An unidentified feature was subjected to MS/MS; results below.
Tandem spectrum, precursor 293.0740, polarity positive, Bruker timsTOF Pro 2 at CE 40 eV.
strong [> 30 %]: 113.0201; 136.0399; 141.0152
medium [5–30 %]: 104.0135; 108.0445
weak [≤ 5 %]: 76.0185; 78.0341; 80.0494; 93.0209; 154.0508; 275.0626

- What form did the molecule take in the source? [M+H]+
- State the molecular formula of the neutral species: C14H10F2N2O3
- Exam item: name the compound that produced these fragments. methyl 2-(3,4-difluorobenzamido)pyridine-4-carboxylate
- Connectivity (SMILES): N(C(=O)c1ccc(F)c(F)c1)c1cc(C(=O)OC)ccn1
